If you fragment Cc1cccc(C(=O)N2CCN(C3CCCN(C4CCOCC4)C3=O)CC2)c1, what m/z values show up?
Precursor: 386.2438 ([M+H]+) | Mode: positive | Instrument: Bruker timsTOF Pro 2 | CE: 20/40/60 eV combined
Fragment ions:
84.0680 / 3 <C4H8N2+>; 84.0811 / 2 <C5H10N+>; 91.0543 / 42 <C7H7+>; 110.0965 / 6 <C7H12N+>; 119.0495 / 77 <C8H7O+>; 154.1233 / 32 <C9H16NO+>; 156.1383 / 5 <C9H18NO+>; 162.0918 / 8 <C10H12NO+>; 188.1073 / 7 <C12H14NO+>; 257.1653 / 19 <C16H21N2O+>; 266.1862 / 3 <C14H24N3O2+>; 386.2445 / 100 <C22H32N3O3+>
